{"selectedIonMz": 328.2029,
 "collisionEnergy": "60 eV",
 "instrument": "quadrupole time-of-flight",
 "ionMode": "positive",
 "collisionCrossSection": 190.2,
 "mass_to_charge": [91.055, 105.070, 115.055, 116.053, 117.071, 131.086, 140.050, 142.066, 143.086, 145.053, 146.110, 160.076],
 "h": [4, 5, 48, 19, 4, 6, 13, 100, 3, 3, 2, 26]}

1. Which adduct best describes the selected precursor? [M+H]+
2. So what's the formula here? C19H25N3O2
3. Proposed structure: Cc1noc(C)c1NC(=O)N1CCc2ccc(C(C)(C)C)cc2C1
4. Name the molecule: 7-tert-butyl-N-(3,5-dimethyl-1,2-oxazol-4-yl)-1,2,3,4-tetrahydroisoquinoline-2-carboxamide
